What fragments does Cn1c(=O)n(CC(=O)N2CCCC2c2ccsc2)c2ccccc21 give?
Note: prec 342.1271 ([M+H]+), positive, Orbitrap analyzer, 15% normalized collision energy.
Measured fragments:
| Peak m/z | Height | ion |
| --- | --- | --- |
| 137.042 | 58 | C8H9S+ |
| 154.068 | 64 | C8H12NS+ |
| 161.071 | 346 | C9H9N2O+ |
| 189.066 | 1000 | C10H9N2O2+ |
| 342.127 | 754 | C18H20N3O2S+ |
